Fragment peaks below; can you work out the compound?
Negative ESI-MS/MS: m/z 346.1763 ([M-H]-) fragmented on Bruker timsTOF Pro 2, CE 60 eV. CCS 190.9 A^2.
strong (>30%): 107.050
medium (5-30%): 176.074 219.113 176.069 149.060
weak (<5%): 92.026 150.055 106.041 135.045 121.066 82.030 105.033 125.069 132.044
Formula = C18H25N3O4
Smiles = Cc1ccc(C(=O)N2CCN(C(=O)CN3CCOCC3)CC2)c(O)c1
Name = 1-[4-(2-hydroxy-4-methylbenzoyl)piperazin-1-yl]-2-(morpholin-4-yl)ethan-1-one
